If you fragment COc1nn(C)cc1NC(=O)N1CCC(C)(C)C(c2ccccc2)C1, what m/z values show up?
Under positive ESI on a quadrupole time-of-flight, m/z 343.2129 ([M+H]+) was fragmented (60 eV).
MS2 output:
91.0549 = 100 "C7H7+"
105.0706 = 12 "C8H9+"
117.0702 = 10 "C9H9+"
131.0861 = 6 "C10H11+"
115.0548 = 5 "C9H7+"
139.0380 = 4 "C5H5N3O2+"
126.0667 = 3 "C5H8N3O+"
98.0966 = 3 "C6H12N+"
Collision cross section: 186.7
